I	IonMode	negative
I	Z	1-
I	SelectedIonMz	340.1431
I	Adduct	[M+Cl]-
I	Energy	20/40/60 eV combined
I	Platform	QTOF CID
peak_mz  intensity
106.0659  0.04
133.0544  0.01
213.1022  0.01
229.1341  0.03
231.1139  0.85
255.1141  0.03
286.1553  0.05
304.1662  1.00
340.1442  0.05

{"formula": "C16H23N3O3", "smiles": "CNC(=O)CC1(O)CCCN(C(=O)c2[nH]ccc2C2CC2)C1"}
